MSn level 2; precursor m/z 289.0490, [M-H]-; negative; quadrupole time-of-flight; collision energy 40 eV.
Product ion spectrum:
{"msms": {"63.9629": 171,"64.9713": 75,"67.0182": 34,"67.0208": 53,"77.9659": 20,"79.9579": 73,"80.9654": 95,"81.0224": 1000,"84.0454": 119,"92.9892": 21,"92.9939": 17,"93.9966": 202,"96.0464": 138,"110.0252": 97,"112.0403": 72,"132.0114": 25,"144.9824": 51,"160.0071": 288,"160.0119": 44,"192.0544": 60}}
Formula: C10H14N2O6S
Smiles: CNS(=O)(=O)c1ccc(C(=O)NCCCC(=O)O)o1
